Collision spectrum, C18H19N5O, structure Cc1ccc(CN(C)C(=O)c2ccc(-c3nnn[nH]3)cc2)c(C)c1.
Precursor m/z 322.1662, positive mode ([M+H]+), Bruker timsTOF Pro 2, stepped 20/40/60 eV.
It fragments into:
# m/z	INTENSITY %
91.0550	15
103.0550	3
117.0705	4
119.0861	100
134.0967	3
145.0404	9
173.0462	8
294.1609	4
